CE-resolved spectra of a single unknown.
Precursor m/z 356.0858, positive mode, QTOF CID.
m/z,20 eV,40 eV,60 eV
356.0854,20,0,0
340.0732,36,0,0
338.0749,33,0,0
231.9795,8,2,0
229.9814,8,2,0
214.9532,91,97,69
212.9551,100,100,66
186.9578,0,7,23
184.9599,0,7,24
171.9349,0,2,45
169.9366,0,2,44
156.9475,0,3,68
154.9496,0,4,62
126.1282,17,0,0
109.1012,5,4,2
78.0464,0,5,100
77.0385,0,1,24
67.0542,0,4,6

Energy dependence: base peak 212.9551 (C8H6BrO2+) at low CE -> 78.0464 (C6H6+) at high CE.
1. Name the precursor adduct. [M+H]+
2. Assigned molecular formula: C16H22BrNO3
3. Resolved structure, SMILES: COc1ccc(C(=O)NCC(O)C2CCCCC2)cc1Br
